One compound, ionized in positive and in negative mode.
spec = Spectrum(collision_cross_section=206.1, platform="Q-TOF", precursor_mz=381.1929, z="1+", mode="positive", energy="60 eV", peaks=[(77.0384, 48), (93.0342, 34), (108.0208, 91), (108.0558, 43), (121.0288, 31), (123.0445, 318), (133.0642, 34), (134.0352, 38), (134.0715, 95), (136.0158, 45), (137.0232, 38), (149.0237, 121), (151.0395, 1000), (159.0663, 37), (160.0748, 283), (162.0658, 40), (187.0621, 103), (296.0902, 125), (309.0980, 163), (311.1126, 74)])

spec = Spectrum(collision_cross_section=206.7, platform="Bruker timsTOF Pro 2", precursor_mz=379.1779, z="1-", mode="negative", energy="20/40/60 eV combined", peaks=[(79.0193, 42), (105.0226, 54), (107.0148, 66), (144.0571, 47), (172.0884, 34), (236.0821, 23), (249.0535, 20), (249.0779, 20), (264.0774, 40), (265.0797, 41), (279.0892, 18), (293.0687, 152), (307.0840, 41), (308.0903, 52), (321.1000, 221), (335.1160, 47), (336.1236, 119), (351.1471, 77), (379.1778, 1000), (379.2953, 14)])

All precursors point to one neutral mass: 380.1856 from 381.1929 as [M+H]+, 380.1852 from 379.1779 as [M-H]-.
Formula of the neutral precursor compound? C21H24N4O3. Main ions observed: from the [M+H]+ precursor, 309.0980 C16H13N4O3+, 296.0902 C15H12N4O3+, 160.0748 C10H10NO+, 151.0395 C8H7O3+, 123.0445 C7H7O2+. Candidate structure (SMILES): COc1cc(C(=O)Nc2ccc3nnc(C4CCC4)n3c2)ccc1OC(C)C.
